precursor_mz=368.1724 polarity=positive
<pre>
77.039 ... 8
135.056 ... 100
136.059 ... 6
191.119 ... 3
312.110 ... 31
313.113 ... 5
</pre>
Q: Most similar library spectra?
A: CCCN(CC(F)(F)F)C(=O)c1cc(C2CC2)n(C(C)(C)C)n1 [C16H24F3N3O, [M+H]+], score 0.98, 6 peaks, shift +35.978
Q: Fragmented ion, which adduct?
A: [M+H]+
Q: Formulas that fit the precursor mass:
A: C19H21N5O3 (+1.9 ppm), C12H26N5O6P (+8.3 ppm), C19H26FNO3S (+9.2 ppm); 57 CHNOPSFCl formulas within 10 ppm
Q: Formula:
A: C19H21N5O3
Q: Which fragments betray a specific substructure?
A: 77.039 = phenyl
Q: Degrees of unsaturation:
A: 12
Q: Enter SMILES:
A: CC(C)(C)n1nc(C(=O)Nc2ccc(-c3noc(=O)[nH]3)cc2)cc1C1CC1
Q: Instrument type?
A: Bruker timsTOF Pro 2
Q: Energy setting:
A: stepped 20/40/60 eV
Q: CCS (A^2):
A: 202.4
